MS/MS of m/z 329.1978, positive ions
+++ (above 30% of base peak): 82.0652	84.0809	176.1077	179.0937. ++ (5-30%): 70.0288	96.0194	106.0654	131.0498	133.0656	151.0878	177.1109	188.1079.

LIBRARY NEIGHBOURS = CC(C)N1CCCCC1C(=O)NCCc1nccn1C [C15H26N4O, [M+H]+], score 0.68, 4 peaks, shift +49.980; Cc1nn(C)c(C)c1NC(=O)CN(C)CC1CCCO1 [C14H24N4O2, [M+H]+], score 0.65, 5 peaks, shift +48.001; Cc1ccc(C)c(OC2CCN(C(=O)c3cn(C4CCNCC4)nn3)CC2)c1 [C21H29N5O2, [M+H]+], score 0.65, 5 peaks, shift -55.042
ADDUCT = [M+H]+
NEUTRAL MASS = 328.1899
FORMULA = C18H24N4O2
RDBE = 9
SMILES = CC(C)(C)n1cc(C(=O)N2CCCC2COc2ccccc2)nn1
INSTRUMENT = Bruker timsTOF Pro 2
COLLISION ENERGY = 40 eV
CCS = 184.5
